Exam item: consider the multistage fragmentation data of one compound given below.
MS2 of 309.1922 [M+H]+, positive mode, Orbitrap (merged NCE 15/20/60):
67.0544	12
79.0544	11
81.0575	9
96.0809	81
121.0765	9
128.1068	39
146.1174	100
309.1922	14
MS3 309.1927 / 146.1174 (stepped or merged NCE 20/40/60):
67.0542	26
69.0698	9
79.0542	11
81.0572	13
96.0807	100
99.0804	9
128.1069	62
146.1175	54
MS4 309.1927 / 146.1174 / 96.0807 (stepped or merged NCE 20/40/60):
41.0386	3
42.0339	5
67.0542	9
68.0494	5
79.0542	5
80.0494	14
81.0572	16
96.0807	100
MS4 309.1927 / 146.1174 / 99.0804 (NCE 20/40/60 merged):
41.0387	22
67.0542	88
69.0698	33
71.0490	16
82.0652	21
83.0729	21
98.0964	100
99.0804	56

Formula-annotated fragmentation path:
C15H25N4O3+, minus C8H9N3O gives C7H16NO2+, minus CH6O2 gives C6H10N+
C15H25N4O3+, minus C8H9N3O gives C7H16NO2+, minus CH5NO gives C6H11O+
{"formula": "C15H24N4O3", "smiles": "COCC1(O)CCN(C(=O)NC2CCc3[nH]ncc3C2)CC1"}
